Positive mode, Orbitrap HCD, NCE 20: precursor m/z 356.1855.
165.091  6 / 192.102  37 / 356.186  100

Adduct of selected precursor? [M+H]+. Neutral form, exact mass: 355.1784. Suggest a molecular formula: C21H25NO4. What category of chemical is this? Alkaloids and derivatives > Protoberberine alkaloids and derivatives. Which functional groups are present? methoxy, tertiary amine, benzene ring. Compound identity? Rotundine. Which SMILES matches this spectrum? COc1cc2c(cc1OC)C1Cc3ccc(OC)c(OC)c3CN1CC2. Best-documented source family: Papaveraceae.
